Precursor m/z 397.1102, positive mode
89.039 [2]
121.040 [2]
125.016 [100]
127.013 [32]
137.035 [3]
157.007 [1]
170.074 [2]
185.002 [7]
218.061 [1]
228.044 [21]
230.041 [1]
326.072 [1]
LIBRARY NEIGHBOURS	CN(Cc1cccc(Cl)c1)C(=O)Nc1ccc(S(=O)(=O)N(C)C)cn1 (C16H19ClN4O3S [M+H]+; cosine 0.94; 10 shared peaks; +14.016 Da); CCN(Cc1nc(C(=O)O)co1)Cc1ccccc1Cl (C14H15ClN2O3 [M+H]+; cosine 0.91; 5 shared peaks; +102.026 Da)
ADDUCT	[M+H]+
NEUTRAL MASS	396.1023
CANDIDATE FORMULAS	C17H18ClF5N2O (+0.4 ppm), C16H18F5N2O2P (+0.8 ppm), C17H21ClN4O3S (+1.6 ppm), C10H15ClF6N8 (+4.3 ppm), C14H27ClF2O4S2 (+5.5 ppm); 199 CHNOPSFCl formulas within 10 ppm
FORMULA	C17H21ClN4O3S
FRAGMENTS	228.044 C8H10N3O3S+; 185.002 C6H5N2O3S+; 125.016 C5H5N2S+
RDBE	9
NAME	3-[(3-chlorophenyl)methyl]-1-[5-(dimethylsulfamoyl)pyridin-2-yl]-3-ethylurea
SMILES	CCN(Cc1cccc(Cl)c1)C(=O)Nc1ccc(S(=O)(=O)N(C)C)cn1
INSTRUMENT	Bruker timsTOF Pro 2
COLLISION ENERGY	40 eV
CCS	195.5
